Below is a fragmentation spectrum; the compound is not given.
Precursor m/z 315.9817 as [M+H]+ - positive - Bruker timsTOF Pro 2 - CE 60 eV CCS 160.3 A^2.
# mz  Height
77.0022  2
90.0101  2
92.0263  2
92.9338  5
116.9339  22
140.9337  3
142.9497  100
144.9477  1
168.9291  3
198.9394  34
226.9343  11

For [M+H]+ the neutral molecule weighs 315.9817 - 1.0073 = 314.9744.
Allowing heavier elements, C11H10BrNO5 fits at +0.6 ppm (RDBE 7).
Product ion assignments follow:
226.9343 C8H4BrO3+, loss of C3H7NO2
198.9394 C7H4BrO2+, loss of C4H7NO3
168.9291 C6H2BrO+, loss of C5H9NO4
142.9497 C5H4Br+, loss of C6H7NO5
Portions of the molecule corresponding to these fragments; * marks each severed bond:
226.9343 *C(=O)c1cc(Br)c2c(c1)OCO2
198.9394 *c1cc(Br)c2c(c1)OCO2
Pretty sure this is CC(NC(=O)c1cc(Br)c2c(c1)OCO2)C(=O)O - formula checks out as C11H10BrNO5.
